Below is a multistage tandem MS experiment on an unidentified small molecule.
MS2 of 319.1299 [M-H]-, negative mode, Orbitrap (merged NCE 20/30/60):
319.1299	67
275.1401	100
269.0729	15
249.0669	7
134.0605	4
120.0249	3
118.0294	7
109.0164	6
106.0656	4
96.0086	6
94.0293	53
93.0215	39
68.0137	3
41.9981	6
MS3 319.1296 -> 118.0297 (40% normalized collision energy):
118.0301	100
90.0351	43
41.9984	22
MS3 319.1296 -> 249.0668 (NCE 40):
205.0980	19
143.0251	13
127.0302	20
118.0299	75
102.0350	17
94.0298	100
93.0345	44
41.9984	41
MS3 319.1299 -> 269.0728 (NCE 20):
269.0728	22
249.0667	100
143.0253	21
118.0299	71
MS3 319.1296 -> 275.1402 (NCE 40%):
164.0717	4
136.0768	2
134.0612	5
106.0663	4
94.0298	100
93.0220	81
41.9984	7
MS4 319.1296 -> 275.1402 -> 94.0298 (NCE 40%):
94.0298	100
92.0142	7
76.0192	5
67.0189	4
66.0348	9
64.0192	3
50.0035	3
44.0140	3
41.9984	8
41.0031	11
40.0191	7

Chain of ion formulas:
C16H19N2O5- -(C9H15NO4)-> C7H4NO-
C16H19N2O5- -(CO2)-> C15H19N2O3- -(C10H15NO2)-> C5H4NO-
1. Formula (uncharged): C16H20N2O5
2. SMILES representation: C1(C(=O)O)CCCN(C(=O)c2ccnc(OC3CCOC3)c2)C1
